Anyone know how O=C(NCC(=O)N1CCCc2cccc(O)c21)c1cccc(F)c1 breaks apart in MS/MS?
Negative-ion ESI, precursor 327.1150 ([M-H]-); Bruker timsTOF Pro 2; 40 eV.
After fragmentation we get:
{95.031 [3%] C6H4F-; 114.035 [7%]; 120.046 [25%] C7H6NO-; 134.041 [62%] C8H5FN-; 146.060 [3%] C9H8NO-; 148.077 [100%] C9H10NO-; 178.031 [46%] C9H5FNO2-}
